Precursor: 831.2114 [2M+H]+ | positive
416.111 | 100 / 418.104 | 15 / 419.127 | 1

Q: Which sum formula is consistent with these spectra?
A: C20H21N3O3S2
Q: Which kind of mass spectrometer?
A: Bruker timsTOF Pro 2
Q: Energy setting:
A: 40 eV
Q: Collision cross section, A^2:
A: 277.7
